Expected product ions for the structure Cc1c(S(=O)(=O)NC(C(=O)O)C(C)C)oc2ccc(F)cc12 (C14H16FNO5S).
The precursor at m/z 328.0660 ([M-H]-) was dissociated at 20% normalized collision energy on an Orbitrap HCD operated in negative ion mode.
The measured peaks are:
**>30%** 213.003, 228.014, 328.068
**5-30%** 149.041, 165.036
**<5%** 63.962, 64.970
